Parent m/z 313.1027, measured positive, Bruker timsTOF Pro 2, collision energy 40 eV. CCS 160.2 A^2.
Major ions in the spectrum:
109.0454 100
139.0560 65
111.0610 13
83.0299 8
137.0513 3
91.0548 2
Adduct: [M+H]+
Neutral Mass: 312.0944
Formula: C14H17FN2O3S
Name: 1-(2-{[(5-fluoro-2-methoxyphenyl)methyl]sulfanyl}acetyl)-3-(prop-2-en-1-yl)urea
Smiles: C(C=C)NC(=O)NC(=O)CSCc1cc(F)ccc1OC
